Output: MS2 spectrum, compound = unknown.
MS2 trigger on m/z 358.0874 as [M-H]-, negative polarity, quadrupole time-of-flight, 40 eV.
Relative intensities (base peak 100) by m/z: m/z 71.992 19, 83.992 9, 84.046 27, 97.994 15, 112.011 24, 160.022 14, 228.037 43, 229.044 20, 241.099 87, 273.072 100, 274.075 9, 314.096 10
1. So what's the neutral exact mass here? 359.0940
2. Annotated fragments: 314.096 C16H16N3O2S-, 112.011 C4H4N2S-, 84.046 C4H6NO-
3. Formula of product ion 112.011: C4H4N2S-
4. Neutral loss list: CO2 (carbon dioxide) to 314.096
5. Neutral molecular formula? C17H17N3O4S
6. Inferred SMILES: O=C(NCc1nc(C(=O)O)cs1)c1cccc(CN2CCCC2=O)c1
7. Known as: 2-[({3-[(2-oxopyrrolidin-1-yl)methyl]phenyl}formamido)methyl]-1,3-thiazole-4-carboxylic acid
